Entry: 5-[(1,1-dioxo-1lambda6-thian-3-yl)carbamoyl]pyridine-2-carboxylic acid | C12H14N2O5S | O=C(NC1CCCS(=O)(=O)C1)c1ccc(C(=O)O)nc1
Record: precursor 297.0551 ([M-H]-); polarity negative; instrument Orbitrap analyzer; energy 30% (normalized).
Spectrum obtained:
m/e|RA|Annotation
63.9622|13|O2S-
64.9700|4|HO2S-
78.9857|10|CH3O2S-
121.0406|11|C6H5N2O-
253.0654|100|C11H13N2O3S-
